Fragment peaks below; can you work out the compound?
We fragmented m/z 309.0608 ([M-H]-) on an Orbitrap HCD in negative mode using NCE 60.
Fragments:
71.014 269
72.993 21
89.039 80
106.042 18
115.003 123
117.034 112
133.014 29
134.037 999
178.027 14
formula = C14H14O8
class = Phenylpropanoids and polyketides > Cinnamic acids and derivatives > Hydroxycinnamic acids and derivatives
np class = Shikimates and Phenylpropanoids > Phenylpropanoids (C6-C3) > Cinnamic acids and derivatives
name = feruloyl malate
smiles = COc1cc(C=CC(=O)OC(CC(=O)O)C(=O)O)ccc1O
reported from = Vicia faba, Raphanus sativus, Brassica rapa, Raphanus raphanistrum
